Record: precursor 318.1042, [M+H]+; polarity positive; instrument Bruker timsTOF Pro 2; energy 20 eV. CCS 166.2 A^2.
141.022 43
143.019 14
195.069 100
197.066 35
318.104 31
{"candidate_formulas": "C13H20ClN3O2S (+1.4 ppm), C9H19NO11 (+3.5 ppm), C14H21ClNO3P (+6.8 ppm); 55 CHNOPSFCl formulas within 10 ppm", "formula": "C13H20ClN3O2S", "precursor_ion": "C13H21ClN3O2S+", "fragments": "195.069 C10H12ClN2+; 141.022 C6H6ClN2+", "smiles": "N1(c2ccc(Cl)cn2)CCC(N(C)S(=O)(=O)CC)CC1"}
